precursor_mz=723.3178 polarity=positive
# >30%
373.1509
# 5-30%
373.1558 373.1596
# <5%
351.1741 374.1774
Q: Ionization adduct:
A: [2M+Na]+
Q: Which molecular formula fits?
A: C21H22N2O3
Q: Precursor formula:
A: C42H44N4NaO6+
Q: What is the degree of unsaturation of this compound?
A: 12
Q: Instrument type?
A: Bruker timsTOF Pro 2
Q: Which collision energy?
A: 20/40/60 eV combined
Q: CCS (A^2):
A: 262.9
